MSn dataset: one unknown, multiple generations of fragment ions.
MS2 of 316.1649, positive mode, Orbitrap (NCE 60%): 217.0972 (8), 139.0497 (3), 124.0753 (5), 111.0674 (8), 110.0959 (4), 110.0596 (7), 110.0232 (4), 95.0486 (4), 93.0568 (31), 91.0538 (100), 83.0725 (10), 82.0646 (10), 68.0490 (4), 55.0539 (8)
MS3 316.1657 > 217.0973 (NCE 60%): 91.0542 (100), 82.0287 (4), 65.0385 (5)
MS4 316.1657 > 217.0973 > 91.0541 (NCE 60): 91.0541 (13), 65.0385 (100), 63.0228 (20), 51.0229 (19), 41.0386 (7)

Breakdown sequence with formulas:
C17H22N3O3+ -(C5H9NO)-> C12H13N2O2+ -(C5H6N2O2)-> C7H7+
1. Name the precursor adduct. [M+H]+
2. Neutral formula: C17H21N3O3
3. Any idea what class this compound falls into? Organic acids and derivatives > Carboxylic acids and derivatives > Amino acids, peptides, and analogues
4. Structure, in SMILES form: NC(=O)C1CCN(C2CC(=O)N(Cc3ccccc3)C2=O)CC1
